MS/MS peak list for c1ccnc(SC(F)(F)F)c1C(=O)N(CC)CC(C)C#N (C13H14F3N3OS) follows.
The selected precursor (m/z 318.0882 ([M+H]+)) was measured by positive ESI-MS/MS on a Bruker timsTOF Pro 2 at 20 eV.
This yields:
Abundant (30-100%):
298.0821, 318.0882
Less abundant (5-30%):
248.0855, 161.0893, 205.9889, 133.0579
Low abundance (0-5%):
250.0452, 187.9985, 233.0363
Ion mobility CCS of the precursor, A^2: 163.7
